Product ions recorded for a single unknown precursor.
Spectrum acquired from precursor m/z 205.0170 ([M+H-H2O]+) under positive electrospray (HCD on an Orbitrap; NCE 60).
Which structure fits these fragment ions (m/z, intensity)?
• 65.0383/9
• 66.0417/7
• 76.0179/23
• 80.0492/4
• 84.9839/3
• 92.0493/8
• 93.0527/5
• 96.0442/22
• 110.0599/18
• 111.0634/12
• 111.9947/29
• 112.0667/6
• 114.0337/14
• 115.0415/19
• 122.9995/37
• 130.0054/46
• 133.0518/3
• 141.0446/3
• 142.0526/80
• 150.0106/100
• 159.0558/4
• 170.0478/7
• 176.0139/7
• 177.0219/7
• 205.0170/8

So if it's [M+H-H2O]+, the molecule itself is 205.0170 + 17.0033 = 222.0203 Da.
Of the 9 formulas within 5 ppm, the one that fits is C10H7ClN2O2 (+3.1 ppm, RDBE 8).
Main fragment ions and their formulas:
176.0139 C9H5ClN2+, loss of CHO
142.0526 C9H6N2+, loss of CClO
111.9947 C5H3ClN+, loss of C5H3NO
96.0442 C5H6NO+, loss of C5ClN
76.0179 C5H2N+, loss of C5H4ClNO
Parts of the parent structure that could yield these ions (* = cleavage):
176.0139 *c1cccn1-c1ncccc1Cl
142.0526 *c1cccnc1-n1cccc1*
111.9947 *c1ncccc1Cl
96.0442 *C(=O)c1cccn1*
Identified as O=C(O)c1cccn1-c1ncccc1Cl (molecular formula C10H7ClN2O2).
